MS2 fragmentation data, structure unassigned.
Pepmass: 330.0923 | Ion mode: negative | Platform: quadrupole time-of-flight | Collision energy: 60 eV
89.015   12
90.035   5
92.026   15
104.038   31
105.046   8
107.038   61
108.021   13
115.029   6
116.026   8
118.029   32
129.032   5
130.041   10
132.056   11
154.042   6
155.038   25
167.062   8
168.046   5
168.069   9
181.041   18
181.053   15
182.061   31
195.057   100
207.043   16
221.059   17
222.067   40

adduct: [M-H]-
formula: C16H17N3O3S
smiles: Cc1cc(C#N)cc(NS(=O)(=O)c2ccc(OC(C)C)cc2)n1
